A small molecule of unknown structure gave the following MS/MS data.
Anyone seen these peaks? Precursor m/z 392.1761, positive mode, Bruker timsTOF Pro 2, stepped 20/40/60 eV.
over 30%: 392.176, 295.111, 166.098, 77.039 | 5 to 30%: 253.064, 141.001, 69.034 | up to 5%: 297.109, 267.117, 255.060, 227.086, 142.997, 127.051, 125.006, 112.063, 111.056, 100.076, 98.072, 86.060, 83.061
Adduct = [M+H]+
Formula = C18H25N5O3S
Smiles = Cc1nc(C)n(CC(C)C(=O)N2CCN(S(=O)(=O)c3ccccc3)CC2)n1
